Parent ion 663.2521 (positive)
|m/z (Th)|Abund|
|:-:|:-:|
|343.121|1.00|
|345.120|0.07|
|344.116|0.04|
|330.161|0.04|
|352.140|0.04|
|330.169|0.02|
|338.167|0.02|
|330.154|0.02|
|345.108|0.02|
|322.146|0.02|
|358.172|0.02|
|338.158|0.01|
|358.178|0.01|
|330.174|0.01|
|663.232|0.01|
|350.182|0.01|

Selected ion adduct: [2M+Na]+
What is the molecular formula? C15H20N4O2S
MS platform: Bruker timsTOF Pro 2
CE: 20 eV
CCS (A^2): 253.4
